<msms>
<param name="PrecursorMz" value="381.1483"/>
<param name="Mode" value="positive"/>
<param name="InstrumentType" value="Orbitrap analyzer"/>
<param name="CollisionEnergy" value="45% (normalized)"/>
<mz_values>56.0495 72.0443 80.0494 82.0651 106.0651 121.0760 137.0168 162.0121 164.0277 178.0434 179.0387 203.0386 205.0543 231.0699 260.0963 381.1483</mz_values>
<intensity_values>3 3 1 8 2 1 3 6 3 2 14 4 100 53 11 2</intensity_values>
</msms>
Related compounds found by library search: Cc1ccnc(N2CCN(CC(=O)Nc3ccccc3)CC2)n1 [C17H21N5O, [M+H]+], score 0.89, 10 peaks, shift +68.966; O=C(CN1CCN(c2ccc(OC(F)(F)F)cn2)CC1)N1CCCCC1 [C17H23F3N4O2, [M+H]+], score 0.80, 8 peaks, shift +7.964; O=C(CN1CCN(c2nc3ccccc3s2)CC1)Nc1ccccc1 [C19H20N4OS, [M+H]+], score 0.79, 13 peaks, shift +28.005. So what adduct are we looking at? [M+H]+. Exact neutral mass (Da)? 380.1419. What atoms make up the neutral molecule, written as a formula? C19H20N6OS. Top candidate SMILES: C1CN(c2ccnc(-c3nccs3)n2)CCN1CC(=O)Nc1ccccc1.
